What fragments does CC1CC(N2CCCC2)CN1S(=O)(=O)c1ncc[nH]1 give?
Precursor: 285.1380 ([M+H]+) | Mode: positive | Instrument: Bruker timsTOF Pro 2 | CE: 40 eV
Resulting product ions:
+++ (>30%)	111.0920 [C6H11N2+]
++ (5-30%)	82.0649 [C5H8N+], 84.0806 [C5H10N+], 113.1076 [C6H13N2+], 155.1547 [C9H19N2+], 162.1030
+ (<5%)	72.0804 [C4H10N+], 83.0721 [C5H9N+], 94.0654 [C6H8N+], 98.0967 [C6H12N+], 138.1279 [C9H16N+]
Ion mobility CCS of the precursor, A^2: 157.5
